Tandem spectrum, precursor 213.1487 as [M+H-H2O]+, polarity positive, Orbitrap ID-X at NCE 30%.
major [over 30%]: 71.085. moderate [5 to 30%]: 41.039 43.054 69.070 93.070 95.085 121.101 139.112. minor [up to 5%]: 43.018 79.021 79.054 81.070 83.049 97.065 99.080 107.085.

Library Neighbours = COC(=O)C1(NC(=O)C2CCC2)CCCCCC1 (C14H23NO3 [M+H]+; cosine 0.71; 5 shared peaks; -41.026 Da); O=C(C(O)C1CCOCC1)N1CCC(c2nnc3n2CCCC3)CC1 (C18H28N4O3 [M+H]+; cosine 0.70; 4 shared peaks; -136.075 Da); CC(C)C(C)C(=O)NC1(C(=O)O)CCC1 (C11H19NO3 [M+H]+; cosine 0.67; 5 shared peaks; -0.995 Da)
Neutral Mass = 230.1518
Formula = C12H22O4
Class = Oxolanes
Smiles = CCC(O)C(C)C1CCC(C(C)C(=O)O)O1
